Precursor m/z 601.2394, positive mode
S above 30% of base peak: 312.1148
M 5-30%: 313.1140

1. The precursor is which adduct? [2M+Na]+
2. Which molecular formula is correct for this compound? C15H19N3OS
3. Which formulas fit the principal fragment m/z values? 312.1148 C15H19N3NaOS+
4. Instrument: Bruker timsTOF Pro 2
5. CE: 20/40/60 eV combined
6. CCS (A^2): 241.3
